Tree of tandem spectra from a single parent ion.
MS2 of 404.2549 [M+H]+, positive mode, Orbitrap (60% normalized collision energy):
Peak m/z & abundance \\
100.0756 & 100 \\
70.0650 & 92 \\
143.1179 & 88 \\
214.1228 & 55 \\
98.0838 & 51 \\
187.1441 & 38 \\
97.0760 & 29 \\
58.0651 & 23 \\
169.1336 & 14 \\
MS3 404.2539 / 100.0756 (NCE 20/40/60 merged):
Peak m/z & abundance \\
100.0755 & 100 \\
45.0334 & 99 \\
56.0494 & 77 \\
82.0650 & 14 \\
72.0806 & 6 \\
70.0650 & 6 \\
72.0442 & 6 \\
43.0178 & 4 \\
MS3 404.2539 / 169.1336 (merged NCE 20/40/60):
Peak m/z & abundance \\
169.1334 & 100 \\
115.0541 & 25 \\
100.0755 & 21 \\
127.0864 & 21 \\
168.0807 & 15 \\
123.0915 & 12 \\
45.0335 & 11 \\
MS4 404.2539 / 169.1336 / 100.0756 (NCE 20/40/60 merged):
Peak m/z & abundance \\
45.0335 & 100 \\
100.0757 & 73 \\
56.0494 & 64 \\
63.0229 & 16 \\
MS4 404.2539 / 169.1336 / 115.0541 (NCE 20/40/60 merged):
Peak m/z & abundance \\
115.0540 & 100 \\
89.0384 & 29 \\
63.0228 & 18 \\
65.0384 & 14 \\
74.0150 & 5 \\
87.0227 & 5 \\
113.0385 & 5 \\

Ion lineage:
C22H34N3O4+, minus C17H24N2O3 gives C5H10NO+
C22H34N3O4+, minus C13H17NO3 gives C9H17N2O+, minus C4H7N gives C5H10NO+
C22H34N3O4+, minus C13H17NO3 gives C9H17N2O+, minus H10N2O gives C9H7+
Candidate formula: C22H33N3O4. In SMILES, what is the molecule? CCn1c(C)c(C(C)=O)c2cc(OCC(O)CN3CCN(CCO)CC3)ccc21.
